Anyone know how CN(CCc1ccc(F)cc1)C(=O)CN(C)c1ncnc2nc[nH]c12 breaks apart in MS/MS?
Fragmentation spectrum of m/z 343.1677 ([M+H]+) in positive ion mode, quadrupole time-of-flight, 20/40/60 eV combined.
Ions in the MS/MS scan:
ProductMz abundance
===================
94.041    0.031
108.057   0.022
119.036   0.062
121.052   0.068
133.052   0.021
134.059   0.034
135.067   0.152
148.063   0.064
162.078   1.000
190.073   0.676
343.168   0.243
Ion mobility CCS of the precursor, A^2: 167.2
